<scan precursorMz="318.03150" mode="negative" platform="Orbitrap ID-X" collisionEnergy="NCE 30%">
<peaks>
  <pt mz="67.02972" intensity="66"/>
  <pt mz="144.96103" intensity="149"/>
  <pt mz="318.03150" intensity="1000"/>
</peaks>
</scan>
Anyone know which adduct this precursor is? [M-H]-
Monoisotopic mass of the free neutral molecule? 319.0392
Formula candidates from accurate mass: C10H16Cl2FNO5 (-0.6 ppm), C8H16F2N3O2PS2 (-0.6 ppm), C14H11Cl2N5 (-1.2 ppm), C8H12ClF2N3O6 (+1.6 ppm), C11H20Cl2FNS2 (-3.3 ppm); 42 CHNOPSFCl formulas within 5 ppm
Give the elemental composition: C14H11Cl2N5
Which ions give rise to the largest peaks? 144.96103 C6H3Cl2-; 67.02972 C3H3N2-
Count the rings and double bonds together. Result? 11
Proposed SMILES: Clc1ccc(CNc2cc(-n3ccnc3)ncn2)c(Cl)c1
